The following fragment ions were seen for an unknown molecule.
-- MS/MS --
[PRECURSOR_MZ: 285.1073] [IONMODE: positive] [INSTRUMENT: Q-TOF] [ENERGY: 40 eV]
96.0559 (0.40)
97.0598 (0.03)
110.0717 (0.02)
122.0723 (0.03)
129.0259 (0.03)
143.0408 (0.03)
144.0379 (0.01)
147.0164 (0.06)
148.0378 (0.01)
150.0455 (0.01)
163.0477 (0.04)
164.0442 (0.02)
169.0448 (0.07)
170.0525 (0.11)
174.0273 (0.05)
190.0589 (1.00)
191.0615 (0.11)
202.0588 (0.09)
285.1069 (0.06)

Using [M+H]+, the arithmetic 285.1073 - 1.0073 gives 284.1000 Da for M.
Candidates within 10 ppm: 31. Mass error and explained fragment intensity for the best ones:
C11H11F3N6 +1.0 ppm, 88%
C8H12F4N6O -3.0 ppm, 81%
C18H14F2O -4.4 ppm, 64%
C8H20N4O3S2 +8.2 ppm, 57%
Scoring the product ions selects C11H11F3N6 (mass error +1.0 ppm, RDBE 8).
Taking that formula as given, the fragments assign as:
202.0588 C8H7F3N3+, loss of C3H5N3
190.0589 C7H7F3N3+, loss of C4H5N3
170.0525 C7H6F2N3+, loss of C4H6FN3
147.0164 C5H2F3N2+, loss of C6H10N4
96.0559 C4H6N3+, loss of C7H6F3N3
Confirmed: Cc1nnc2n1CCN(c1nccc(C(F)(F)F)n1)C2 (C11H11F3N6).
